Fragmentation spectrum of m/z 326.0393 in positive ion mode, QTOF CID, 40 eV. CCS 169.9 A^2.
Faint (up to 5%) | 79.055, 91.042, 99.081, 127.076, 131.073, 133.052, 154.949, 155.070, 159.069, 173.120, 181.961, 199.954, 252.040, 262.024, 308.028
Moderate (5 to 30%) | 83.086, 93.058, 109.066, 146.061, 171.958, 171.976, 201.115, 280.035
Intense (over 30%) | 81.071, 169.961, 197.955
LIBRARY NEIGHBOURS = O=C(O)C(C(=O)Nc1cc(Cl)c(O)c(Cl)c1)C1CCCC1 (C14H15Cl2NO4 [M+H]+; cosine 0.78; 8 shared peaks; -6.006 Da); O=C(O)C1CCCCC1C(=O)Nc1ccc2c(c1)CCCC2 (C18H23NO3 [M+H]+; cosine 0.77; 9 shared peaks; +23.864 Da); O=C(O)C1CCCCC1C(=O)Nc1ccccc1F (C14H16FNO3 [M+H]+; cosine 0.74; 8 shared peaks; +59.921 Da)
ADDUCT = [M+H]+
FORMULA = C14H16BrNO3
SMILES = O=C(O)C1CCCCC1C(=O)Nc1ccc(Br)cc1
NAME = 2-[(4-bromophenyl)carbamoyl]cyclohexane-1-carboxylic acid
